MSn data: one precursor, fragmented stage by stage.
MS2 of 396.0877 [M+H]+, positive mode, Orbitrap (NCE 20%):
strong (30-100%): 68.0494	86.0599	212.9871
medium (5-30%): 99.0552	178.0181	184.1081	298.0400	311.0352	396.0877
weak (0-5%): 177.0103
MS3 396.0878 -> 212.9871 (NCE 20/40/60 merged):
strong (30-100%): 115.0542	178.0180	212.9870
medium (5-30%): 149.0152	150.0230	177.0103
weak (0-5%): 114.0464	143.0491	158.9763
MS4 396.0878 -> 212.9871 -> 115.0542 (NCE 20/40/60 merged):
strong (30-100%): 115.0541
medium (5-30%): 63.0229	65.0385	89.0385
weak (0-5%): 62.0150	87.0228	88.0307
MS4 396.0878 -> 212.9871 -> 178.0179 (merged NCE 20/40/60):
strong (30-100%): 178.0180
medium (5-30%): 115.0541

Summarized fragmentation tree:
C18H20Cl2N3O3+ -(C8H13N3O2)-> C10H7Cl2O+ -(CCl2O)-> C9H7+
C18H20Cl2N3O3+ -(C8H13N3O2)-> C10H7Cl2O+ -(Cl)-> C10H7ClO+
- Formula: C18H19Cl2N3O3
- Predicted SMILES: CCc1nnc(C2CC(O)CN2C(=O)C2CC2c2ccc(Cl)cc2Cl)o1
